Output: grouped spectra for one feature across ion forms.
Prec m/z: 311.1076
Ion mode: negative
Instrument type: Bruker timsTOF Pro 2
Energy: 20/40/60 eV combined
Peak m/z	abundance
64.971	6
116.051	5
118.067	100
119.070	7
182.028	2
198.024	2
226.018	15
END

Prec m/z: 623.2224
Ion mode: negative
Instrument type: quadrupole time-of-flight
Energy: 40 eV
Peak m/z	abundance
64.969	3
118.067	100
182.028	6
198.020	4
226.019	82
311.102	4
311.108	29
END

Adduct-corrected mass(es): 312.1149 from 311.1076 as [M-H]-, 312.1148 from 623.2224 as [2M-H]-.
Formula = C14H20N2O4S
Fragments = from the [2M-H]- precursor, 226.019 C9H8NO4S-, 182.028 C8H8NO2S-, 118.067 C8H8N-
Smiles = CC1CCCN1S(=O)(=O)NC(Cc1ccccc1)C(=O)O
